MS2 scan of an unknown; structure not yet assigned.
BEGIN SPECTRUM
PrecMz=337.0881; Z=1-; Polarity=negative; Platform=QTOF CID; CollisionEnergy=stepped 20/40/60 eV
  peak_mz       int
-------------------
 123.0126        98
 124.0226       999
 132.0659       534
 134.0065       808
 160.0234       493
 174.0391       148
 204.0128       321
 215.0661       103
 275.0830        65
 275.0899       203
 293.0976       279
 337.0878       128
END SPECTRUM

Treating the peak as [M-H]- leaves a neutral of 337.0881 + 1.0073 = 338.0954 Da.
Accurate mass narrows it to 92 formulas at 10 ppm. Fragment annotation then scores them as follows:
C11H17F2N4O4P -0.5 ppm, 100%
C10H13F3N6O4 +1.0 ppm, 100%
C15H18N2O5S +5.1 ppm, 100%
Fragments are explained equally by C15H18N2O5S and C10H13F3N6O4; identified formula C15H18N2O5S (+5.1 ppm, RDBE 8).
Given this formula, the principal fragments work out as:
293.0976 C14H17N2O3S-, loss of carbon dioxide (CO2)
215.0661 C12H11N2S-, loss of C3H6O5
204.0128 C10H6NO2S-, loss of C5H11NO3
160.0234 C9H6NS-, loss of C6H11NO5
134.0065 C7H4NS-, loss of C8H13NO5
132.0659 C5H10NO3-, loss of C10H7NO2S
124.0226 C6H6NS-, loss of C9H11NO5
These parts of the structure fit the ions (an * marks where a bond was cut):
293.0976 *CN(CCOC)C(=O)CC1Sc2ccccc2NC1=O
204.0128 *C(=O)CC1Sc2ccccc2NC1=O
132.0659 *N(CCOC)CC(=O)O
124.0226 *Nc1ccccc1S*
Pretty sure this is COCCN(CC(=O)O)C(=O)CC1Sc2ccccc2NC1=O - formula checks out as C15H18N2O5S.
